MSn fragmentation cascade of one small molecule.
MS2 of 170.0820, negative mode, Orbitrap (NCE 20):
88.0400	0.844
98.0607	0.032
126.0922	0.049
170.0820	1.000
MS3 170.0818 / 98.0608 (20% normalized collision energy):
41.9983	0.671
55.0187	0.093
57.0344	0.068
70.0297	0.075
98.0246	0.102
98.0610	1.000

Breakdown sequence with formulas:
C8H12NO3-, minus C3H4O2 gives C5H8NO-
{"adduct": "[M-H]-", "formula": "C8H13NO3", "smiles": "CC(NC(=O)C1CCC1)C(=O)O", "name": "2-(cyclobutylformamido)propanoic acid"}
